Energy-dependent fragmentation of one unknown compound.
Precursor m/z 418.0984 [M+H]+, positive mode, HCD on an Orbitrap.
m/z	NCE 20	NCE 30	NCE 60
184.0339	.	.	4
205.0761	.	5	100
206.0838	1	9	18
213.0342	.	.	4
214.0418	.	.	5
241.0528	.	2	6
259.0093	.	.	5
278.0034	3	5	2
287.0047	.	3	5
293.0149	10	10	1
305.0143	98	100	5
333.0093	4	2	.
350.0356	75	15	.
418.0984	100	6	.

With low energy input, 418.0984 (C20H21ClN3O3S+) is the prominent product ion; with high energy input, 205.0761 (C14H9N2+) is.
1. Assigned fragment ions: 350.0356 C15H13ClN3O3S+; 305.0143 C14H10ClN2O2S+; 293.0149 C13H10ClN2O2S+; 205.0761 C14H9N2+
2. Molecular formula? C20H20ClN3O3S
3. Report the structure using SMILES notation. O=C(CN1N=C(c2ccccc2)c2cc(Cl)ccc2S1(=O)=O)NC1CCCC1
